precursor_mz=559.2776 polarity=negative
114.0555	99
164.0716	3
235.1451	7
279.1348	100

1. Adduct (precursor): [2M-H]-
2. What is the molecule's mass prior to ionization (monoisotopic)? 280.1423
3. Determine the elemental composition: C14H20N2O4
4. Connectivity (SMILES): CCc1noc(CC)c1CC(=O)N1CCC(C(=O)O)C1
5. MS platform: Bruker timsTOF Pro 2
6. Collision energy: 40 eV
7. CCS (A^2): 234.9
